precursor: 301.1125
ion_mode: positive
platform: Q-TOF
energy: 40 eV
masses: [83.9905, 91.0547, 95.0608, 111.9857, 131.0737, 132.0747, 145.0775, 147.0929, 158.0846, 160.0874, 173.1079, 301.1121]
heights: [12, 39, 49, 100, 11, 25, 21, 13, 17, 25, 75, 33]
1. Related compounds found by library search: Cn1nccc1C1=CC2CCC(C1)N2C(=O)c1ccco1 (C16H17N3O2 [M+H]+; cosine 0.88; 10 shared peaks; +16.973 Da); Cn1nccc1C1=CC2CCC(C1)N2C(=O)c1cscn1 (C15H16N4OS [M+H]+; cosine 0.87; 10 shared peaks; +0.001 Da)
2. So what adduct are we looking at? [M+H]+
3. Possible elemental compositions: C7H18ClFN8S (+1.5 ppm), C15H16N4OS (+2.5 ppm), C9H21ClN4O3S (+9.8 ppm); 43 CHNOPSFCl formulas within 10 ppm
4. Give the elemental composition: C15H16N4OS
5. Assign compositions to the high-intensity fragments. 173.1079 C11H13N2+; 111.9857 C4H2NOS+; 91.0547 C7H7+
6. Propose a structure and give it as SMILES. Cn1nccc1C1=CC2CCC(C1)N2C(=O)c1ccsn1
